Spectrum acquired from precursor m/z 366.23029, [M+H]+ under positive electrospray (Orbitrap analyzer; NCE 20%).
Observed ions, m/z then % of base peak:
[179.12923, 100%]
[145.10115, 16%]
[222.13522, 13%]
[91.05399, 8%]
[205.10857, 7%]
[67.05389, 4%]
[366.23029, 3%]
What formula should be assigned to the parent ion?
C21H28N5O+
The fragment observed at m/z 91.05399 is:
C7H7+
How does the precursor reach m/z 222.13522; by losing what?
C11H12
Are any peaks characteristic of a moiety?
91.05399 = benzyl/tropylium
Molecular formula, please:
C21H27N5O
Which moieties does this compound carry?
aniline nitrogen, urea, benzene ring, piperazine
Write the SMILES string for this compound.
C=CCCC(NC(=O)N1CCN(c2nccnc2C)CC1)c1ccccc1
